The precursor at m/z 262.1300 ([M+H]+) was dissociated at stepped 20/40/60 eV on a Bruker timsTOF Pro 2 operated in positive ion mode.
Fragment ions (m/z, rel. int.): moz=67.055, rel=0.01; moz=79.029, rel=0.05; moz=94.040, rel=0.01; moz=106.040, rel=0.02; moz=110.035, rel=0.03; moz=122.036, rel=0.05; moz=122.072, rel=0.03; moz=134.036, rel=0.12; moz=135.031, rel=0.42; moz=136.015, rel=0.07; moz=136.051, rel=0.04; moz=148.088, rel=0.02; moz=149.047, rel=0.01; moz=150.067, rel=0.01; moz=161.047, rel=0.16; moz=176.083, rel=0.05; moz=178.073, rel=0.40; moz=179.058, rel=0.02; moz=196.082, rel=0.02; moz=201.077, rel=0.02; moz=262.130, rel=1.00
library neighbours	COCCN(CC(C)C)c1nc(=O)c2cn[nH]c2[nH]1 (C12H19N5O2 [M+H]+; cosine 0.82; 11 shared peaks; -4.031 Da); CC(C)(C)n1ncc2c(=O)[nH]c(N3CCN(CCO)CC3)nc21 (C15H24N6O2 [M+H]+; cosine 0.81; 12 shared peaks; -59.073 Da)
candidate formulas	C12H15N5O2 (+0.6 ppm), C12H23NOS2 (+2.4 ppm), C10H20N3O3P (-5.8 ppm), C6H17F2N5O4 (-8.2 ppm), C10H14F3N5 (+9.9 ppm); 12 CHNOPSFCl formulas within 10 ppm
formula	C12H15N5O2
groups	morpholine; pyrazole; pyrimidine
smiles	O=c1nc(N2CCOC3CCCC32)[nH]c2[nH]ncc12
